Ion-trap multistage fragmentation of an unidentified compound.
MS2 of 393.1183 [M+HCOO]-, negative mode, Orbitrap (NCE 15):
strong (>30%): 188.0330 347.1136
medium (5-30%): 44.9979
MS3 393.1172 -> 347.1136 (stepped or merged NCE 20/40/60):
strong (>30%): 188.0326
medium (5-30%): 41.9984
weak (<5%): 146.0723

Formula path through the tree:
C18H16F3N4O3- -(CH2O2)-> C17H14F3N4O-
- Based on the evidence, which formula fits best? C17H15F3N4O
- Best-matching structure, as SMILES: Cn1c(CCNC(=O)c2ccc(C(F)(F)F)cc2)nc2cccnc21
- Can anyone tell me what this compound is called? N-(2-{3-METHYL-3H-IMIDAZO[4,5-B]PYRIDIN-2-YL}ETHYL)-4-(TRIFLUOROMETHYL)BENZAMIDE
